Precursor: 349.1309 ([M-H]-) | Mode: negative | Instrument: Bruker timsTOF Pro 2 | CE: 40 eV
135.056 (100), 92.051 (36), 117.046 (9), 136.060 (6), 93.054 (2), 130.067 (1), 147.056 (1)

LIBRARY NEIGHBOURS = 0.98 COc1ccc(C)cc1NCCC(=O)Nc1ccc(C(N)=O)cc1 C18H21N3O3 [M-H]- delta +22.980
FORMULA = C19H18N4O3
FRAGMENTS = 135.056 C7H7N2O-; 117.046 C7H5N2-; 92.051 C6H6N-
GROUPS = amide, benzene ring, indole
SMILES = NC(=O)c1ccc(NC(=O)C(=O)NCCc2c[nH]c3ccccc23)cc1
